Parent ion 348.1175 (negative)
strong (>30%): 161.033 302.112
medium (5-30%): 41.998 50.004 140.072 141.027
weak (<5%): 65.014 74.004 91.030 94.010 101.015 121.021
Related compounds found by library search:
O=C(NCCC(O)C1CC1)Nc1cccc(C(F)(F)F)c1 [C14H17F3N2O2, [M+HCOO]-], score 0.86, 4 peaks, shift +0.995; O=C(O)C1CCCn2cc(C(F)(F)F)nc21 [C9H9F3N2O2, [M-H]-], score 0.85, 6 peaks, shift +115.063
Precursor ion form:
[M+HCOO]-
What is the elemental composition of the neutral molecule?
C13H16F3N3O2
Which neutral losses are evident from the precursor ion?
CH2O2 (formic acid from the adduct) to 302.112
Hallmark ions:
41.998 = cyanate
SMILES:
O=C(Nc1ccc(C(F)(F)F)nc1)NC1(CO)CCCC1
Title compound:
3-[1-(hydroxymethyl)cyclopentyl]-1-[6-(trifluoromethyl)pyridin-3-yl]urea
Instrument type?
Orbitrap ID-X, MSn scans merged into one pseudo-MS2
Energy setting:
stepped or merged NCE 15/20/40/60
